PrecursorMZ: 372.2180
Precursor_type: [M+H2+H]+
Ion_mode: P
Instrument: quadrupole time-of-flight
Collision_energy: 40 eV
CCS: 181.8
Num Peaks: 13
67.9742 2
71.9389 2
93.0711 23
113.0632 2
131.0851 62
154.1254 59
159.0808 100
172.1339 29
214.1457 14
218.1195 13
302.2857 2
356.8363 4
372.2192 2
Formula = C22H27NO4
Precursor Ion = C22H30NO4+
Groups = amide; alcohol; benzene ring; piperidine; furan
Smiles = O=C(Cc1coc2cc3c(cc12)CCC3)N1CC(O)CC2(CCOCC2)C1
Name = 1-{4-hydroxy-9-oxa-2-azaspiro[5.5]undecan-2-yl}-2-{5H,6H,7H-indeno[5,6-b]furan-3-yl}ethan-1-one
